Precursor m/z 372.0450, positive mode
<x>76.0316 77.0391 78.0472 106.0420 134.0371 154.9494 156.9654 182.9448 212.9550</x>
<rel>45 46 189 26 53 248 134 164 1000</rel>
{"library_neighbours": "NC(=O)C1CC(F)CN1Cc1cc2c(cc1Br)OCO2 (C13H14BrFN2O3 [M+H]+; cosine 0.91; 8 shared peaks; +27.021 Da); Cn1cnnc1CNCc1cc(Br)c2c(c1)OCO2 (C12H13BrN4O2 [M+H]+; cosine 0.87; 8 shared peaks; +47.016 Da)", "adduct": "[M+H]+", "formula": "C15H18BrNO5", "smiles": "N(Cc1cc2c(cc1Br)OCO2)C1(CC(=O)O)CCOCC1", "name": "2-(4-{[(6-bromo-1,3-dioxaindan-5-yl)methyl]amino}oxan-4-yl)acetic acid", "instrument": "Bruker timsTOF Pro 2", "collision_energy": "60 eV", "ccs": "172.1"}
